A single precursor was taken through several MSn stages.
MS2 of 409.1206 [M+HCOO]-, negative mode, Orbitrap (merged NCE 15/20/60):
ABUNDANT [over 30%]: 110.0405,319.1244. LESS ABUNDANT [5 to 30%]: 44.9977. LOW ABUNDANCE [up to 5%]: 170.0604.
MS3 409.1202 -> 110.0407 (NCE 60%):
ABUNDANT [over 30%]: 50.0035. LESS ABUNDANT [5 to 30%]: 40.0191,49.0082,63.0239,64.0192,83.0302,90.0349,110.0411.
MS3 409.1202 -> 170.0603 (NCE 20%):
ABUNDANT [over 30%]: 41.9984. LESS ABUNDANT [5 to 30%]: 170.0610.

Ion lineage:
C22H18FN2O5- -(C16H13NO5)-> C6H5FN-
C22H18FN2O5- -(C11H10FNO4)-> C11H8NO-
1. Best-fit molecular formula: C21H17FN2O3
2. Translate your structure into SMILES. O=C(NCC1CN(c2ccc(F)cc2)C(=O)O1)c1cccc2ccccc12
